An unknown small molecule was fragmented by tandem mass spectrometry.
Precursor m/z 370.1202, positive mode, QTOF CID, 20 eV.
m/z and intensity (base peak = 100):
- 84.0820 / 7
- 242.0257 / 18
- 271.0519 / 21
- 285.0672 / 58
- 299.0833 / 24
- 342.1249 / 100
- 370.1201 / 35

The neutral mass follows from [M+H]+ as 370.1202 - 1.0073 = 369.1129 Da.
Entry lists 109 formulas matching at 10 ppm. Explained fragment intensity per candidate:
C19H16FN3O4 +1.2 ppm, 100%
C16H21Cl2N5O +1.6 ppm, 100%
C17H18F3N3OS +1.8 ppm, 100%
C15H15N9OS +2.4 ppm, 100%
Fragment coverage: C17H18F3N3OS equals C19H16FN3O4. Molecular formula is C17H18F3N3OS (+1.8 ppm, RDBE 9).
Reading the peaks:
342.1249 C16H19F3N3S+, loss of carbon monoxide (CO)
299.0833 C14H14F3N2S+, loss of C3H5NO
285.0672 C13H12F3N2S+, loss of C4H7NO
271.0519 C12H10F3N2S+, loss of C5H9NO
242.0257 C11H7F3NS+, loss of C6H12N2O
Fragments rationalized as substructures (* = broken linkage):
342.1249 *NCCCN(Cc1csc(-c2ccc(C(F)(F)F)cc2)n1)C(*)C
271.0519 *CN(*)Cc1csc(-c2ccc(C(F)(F)F)cc2)n1
242.0257 *Cc1csc(-c2ccc(C(F)(F)F)cc2)n1
The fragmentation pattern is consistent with C1CNC(=O)C(C)N(Cc2csc(-c3ccc(C(F)(F)F)cc3)n2)C1, formula C17H18F3N3OS.
WARNING: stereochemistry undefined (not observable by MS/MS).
